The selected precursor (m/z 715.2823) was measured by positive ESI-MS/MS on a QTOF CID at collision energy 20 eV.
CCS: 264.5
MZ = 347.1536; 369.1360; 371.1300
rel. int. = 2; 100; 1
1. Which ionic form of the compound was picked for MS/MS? [2M+Na]+
2. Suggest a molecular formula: C17H22N4O2S
